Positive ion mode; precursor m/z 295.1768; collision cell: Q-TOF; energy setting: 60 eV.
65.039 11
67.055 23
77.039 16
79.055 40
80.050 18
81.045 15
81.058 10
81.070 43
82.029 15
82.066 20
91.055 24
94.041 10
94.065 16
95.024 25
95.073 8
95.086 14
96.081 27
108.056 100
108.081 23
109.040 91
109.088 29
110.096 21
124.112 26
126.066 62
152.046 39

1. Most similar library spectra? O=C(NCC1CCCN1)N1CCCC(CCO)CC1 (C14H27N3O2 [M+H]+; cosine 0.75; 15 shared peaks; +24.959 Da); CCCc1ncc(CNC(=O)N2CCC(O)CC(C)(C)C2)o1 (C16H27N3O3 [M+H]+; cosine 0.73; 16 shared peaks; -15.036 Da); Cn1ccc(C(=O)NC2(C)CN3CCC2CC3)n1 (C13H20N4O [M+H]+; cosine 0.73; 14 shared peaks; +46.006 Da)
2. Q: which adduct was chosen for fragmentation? [M+H]+
3. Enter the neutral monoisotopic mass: 294.1692
4. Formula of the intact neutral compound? C14H22N4O3
5. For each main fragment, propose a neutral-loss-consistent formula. 126.066 C5H8N3O+; 109.040 C5H5N2O+; 108.056 C5H6N3+; 81.070 C6H9+; 79.055 C6H7+
6. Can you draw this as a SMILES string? c1(OC)nccc(NC(=O)N2CCC(O)CC(C)(C)C2)n1
